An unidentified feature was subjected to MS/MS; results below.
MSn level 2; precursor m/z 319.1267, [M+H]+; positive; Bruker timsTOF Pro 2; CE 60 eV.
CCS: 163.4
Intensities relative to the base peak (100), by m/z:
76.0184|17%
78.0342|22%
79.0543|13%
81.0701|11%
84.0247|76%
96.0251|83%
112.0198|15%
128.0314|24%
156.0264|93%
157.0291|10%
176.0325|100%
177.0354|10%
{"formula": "C14H17F3N2O3", "smiles": "O=C(NCC1CCCC1O)c1ncccc1OCC(F)(F)F", "name": "N-{[(1R,2S)-2-hydroxycyclopentyl]methyl}-3-(2,2,2-trifluoroethoxy)pyridine-2-carboxamide"}
